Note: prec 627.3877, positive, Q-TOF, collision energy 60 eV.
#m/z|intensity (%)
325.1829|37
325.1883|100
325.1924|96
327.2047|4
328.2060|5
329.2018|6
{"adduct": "[2M+Na]+", "formula": "C18H26N2O2", "precursor_ion": "C36H52N4NaO4+"}
